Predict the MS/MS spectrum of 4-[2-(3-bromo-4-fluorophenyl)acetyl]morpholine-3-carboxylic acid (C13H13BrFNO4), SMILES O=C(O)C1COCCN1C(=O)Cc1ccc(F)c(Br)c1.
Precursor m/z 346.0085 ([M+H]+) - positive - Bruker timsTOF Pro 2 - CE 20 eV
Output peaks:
86.061 [30] <C4H8NO+>
132.066 [100] <C5H10NO3+>
186.956 [26] <C7H5BrF+>
300.003 [26] <C12H12BrFNO2+>
327.999 [4] <C13H12BrFNO3+>
346.009 [13] <C13H14BrFNO4+>
Collision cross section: 168.8
